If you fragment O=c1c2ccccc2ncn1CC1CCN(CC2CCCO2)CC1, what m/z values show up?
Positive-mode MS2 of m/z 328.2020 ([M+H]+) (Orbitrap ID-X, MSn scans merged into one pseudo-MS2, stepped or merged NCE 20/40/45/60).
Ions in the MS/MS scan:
intense (>30%) | 182.1540 [C11H20NO+] / 328.2017 [C19H26N3O2+]
moderate (5-30%) | 43.0178 [C2H3O+] / 98.0963 [C6H12N+] / 85.0646 [C5H9O+]
faint (<5%) | 67.0541 [C5H7+] / 180.1383 [C11H18NO+] / 108.0807 [C7H10N+]
